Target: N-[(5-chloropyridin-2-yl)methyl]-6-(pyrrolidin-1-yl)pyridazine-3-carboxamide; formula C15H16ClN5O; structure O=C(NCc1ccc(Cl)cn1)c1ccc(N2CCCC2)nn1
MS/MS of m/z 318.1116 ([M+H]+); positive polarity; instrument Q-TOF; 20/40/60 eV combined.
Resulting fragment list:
[176.0821, 100] C9H10N3O+ | [318.1121, 78] C15H17ClN5O+ | [120.0813, 35] | [148.0770, 32] | [300.1015, 11] C15H15ClN5+ | [126.0108, 11] C6H5ClN+ | [131.0609, 8] C8H7N2+ | [77.0392, 8] C6H5+ | [121.0801, 7] | [78.0352, 5] C5H4N+ | [104.0500, 5] | [91.0548, 5] | [81.0453, 4] C4H5N2+ | [92.0506, 4] C6H6N+ | [94.0656, 3] C6H8N+ | [194.0927, 3] | [119.0633, 3] | [90.0341, 2] C6H4N+
Collision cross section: 178.5
